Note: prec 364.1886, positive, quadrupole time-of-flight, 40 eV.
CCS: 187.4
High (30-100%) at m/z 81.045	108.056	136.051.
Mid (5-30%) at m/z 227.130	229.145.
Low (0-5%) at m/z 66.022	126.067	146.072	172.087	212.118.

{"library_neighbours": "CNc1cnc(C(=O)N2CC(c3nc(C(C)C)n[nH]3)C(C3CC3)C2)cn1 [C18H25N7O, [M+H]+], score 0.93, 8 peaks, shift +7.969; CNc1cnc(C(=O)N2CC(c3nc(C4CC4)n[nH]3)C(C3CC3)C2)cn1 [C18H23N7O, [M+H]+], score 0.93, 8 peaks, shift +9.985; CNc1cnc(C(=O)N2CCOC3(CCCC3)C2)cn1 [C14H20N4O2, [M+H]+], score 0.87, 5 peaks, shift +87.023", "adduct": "[M+H]+", "candidate_formulas": "C19H21N7O (+1.6 ppm), C16H31ClN3O2P (-8.0 ppm), C11H28ClF2N7S (+8.2 ppm); 51 CHNOPSFCl formulas within 10 ppm", "formula": "C19H21N7O", "fragments": "136.051 C6H6N3O+, 108.056 C5H6N3+, 81.045 C4H5N2+", "smiles": "CNc1cnc(C(=O)N2CCC(c3nc(-c4ccccc4)n[nH]3)CC2)cn1"}
